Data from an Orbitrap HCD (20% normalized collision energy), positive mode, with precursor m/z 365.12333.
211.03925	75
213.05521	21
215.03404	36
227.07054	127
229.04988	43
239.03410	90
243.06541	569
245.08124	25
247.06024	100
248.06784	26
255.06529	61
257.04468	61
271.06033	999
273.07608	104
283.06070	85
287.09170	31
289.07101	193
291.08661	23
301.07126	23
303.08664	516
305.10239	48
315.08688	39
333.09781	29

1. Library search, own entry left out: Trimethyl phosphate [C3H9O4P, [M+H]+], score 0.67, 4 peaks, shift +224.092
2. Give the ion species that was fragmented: [M+H]+
3. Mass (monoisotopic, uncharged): 364.1158
4. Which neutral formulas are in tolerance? C10H22ClFN4O7 (-0.1 ppm), C18H20O8 (+0.6 ppm), C12H18F6N4S (+1.1 ppm), C13H27Cl2FN2O2S (+1.7 ppm), C18H24Cl2F2O (-3.2 ppm); 59 CHNOPSFCl formulas within 5 ppm
5. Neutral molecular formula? C18H20O8
6. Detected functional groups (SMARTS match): ester, ketone, phenol, alcohol, methoxy, benzene ring
7. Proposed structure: COC(=O)CC1CC2(C(=O)c3c(O)cccc3C2(O)C(=O)OC)C(C)O1
